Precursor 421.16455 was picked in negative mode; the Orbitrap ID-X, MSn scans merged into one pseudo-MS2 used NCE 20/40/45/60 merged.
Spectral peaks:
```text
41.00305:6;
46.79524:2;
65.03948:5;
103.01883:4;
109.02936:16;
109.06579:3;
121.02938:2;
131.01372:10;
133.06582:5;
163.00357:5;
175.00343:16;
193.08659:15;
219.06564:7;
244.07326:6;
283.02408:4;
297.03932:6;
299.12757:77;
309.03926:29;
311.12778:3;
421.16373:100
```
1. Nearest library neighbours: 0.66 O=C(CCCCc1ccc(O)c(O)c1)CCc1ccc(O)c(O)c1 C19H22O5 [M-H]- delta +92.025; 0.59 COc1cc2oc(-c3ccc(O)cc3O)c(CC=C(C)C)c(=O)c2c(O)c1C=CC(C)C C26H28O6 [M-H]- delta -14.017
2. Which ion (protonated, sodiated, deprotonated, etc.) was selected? [M-H]-
3. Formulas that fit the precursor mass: C18H29ClF2N4OS (-0.1 ppm), C25H26O6 (-2.6 ppm), C12H25F3N6O7 (-4.4 ppm); 88 CHNOPSFCl formulas within 5 ppm
4. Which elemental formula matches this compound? C25H26O6
5. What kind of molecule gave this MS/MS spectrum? Phenylpropanoids and polyketides > Flavonoids > Flavones
6. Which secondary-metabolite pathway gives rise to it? Shikimates and Phenylpropanoids / Flavonoids / Flavones
7. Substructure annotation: phenol; benzene ring; prenyl
8. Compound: Mulberrin
9. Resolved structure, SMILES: CC(C)=CCc1c(-c2ccc(O)cc2O)oc2c(CC=C(C)C)c(O)cc(O)c2c1=O
